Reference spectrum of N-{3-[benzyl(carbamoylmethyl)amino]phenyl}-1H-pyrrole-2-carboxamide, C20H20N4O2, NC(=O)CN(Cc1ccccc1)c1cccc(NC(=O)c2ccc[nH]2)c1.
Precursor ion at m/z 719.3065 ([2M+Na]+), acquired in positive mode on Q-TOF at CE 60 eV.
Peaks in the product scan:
Mid-size peaks (5–30 %): 236.080 [C12H11N3NaO+], 304.106 [C16H15N3NaO2+] | Big peaks (> 30 %): 371.148 [C20H20N4NaO2+], 278.127 [C15H17N3NaO+]
Ion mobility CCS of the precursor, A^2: 270.2
